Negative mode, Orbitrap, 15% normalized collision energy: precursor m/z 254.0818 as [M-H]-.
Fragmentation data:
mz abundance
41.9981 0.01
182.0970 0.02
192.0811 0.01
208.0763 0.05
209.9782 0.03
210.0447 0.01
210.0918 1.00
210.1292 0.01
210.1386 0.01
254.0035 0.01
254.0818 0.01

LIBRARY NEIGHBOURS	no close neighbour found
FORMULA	C15H13NO3
SMILES	c1(CC(=O)O)cccc(C(=O)c2ccccc2)c1N
NAME	Amfenac
